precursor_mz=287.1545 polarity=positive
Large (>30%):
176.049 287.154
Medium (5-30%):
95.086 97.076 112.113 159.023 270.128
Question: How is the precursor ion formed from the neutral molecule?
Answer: [M+H]+
Question: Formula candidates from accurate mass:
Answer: C10H16F2N8 (+2.2 ppm), C12H22N4O2S (+3.1 ppm), C13H23N2O3P (+9.1 ppm), C16H24ClFO (-9.6 ppm); 20 CHNOPSFCl formulas within 10 ppm
Question: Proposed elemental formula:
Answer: C12H22N4O2S
Question: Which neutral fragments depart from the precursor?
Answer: H3N (ammonia) to 270.128
Question: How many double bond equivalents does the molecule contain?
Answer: 4
Question: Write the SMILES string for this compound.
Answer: Cc1nc(S(=O)(=O)NC2CCCCC2CN)cn1C
Question: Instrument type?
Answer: Bruker timsTOF Pro 2
Question: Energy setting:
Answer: 20 eV
Question: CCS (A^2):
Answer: 167.1
